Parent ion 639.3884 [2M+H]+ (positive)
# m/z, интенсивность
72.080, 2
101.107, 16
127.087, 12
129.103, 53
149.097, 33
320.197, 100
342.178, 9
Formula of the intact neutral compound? C17H25N3O3. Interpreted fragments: 320.197 C17H26N3O3+; 149.097 C10H13O+; 129.103 C6H13N2O+. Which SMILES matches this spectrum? Cc1cc(CCNC(=O)N2CC(=O)N(C)C(C)C2)cc(C)c1O. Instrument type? Bruker timsTOF Pro 2. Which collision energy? stepped 20/40/60 eV. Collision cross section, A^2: 245.8.
